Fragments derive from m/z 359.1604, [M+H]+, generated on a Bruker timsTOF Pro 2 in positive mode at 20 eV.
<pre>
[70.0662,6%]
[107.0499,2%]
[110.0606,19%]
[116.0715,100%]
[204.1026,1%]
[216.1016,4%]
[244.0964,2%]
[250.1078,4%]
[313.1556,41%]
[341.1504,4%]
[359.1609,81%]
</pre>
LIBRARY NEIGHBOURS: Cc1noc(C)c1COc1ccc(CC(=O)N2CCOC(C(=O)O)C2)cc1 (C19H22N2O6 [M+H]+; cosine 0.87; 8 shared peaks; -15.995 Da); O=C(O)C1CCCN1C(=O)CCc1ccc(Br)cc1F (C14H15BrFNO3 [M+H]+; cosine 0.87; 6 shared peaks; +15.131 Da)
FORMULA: C19H22N2O5
FRAGMENTS: 313.1556 C18H21N2O3+, 250.1078 C13H16NO4+, 116.0715 C5H10NO2+, 110.0606 C6H8NO+, 70.0662 C4H8N+
DIAGNOSTIC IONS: 70.0662 = pyrrolinium (proline/pyrrolidine immonium)
RDBE: 10
SMILES: Cc1noc(C)c1COc1ccc(CC(=O)N2CCCC2C(=O)O)cc1
